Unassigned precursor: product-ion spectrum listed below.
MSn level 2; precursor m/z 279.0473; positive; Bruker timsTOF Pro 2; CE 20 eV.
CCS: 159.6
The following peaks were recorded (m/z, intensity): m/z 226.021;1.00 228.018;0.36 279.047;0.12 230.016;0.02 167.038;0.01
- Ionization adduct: [M+H]+
- Write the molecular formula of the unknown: C12H11ClN4S
- Give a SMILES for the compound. Cc1ccc(-n2cnnc2SCCC#N)cc1Cl
- Putative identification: 3-{[4-(3-chloro-4-methylphenyl)-4H-1,2,4-triazol-3-yl]sulfanyl}propanenitrile
